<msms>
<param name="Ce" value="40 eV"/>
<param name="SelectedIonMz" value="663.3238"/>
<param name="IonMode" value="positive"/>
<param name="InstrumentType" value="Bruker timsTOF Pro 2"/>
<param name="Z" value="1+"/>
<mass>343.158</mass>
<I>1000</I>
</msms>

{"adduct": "[2M+Na]+", "neutral_mass": "320.1671", "formula": "C16H24N4OS"}
